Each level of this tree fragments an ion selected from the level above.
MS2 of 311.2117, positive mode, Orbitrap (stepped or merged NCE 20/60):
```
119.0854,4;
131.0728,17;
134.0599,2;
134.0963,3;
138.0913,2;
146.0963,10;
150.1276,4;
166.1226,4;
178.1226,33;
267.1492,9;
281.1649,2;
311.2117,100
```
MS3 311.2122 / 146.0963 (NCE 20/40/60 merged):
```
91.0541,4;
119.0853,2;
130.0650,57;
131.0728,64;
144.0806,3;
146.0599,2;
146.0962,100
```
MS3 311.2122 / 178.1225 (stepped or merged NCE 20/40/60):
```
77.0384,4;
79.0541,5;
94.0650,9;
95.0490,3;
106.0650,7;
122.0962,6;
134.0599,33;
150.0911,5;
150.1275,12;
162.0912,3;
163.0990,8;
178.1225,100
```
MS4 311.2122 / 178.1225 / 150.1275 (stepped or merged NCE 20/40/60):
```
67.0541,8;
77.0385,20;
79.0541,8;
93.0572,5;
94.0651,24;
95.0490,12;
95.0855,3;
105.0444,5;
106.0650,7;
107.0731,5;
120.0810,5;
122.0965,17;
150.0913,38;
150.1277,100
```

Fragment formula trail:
C20H27N2O+, minus C10H15NO gives C10H12N+
adduct	[M+H]+
formula	C20H26N2O
smiles	CCN(CC)c1ccc(C=Nc2c(C)cc(C)cc2C)c(O)c1
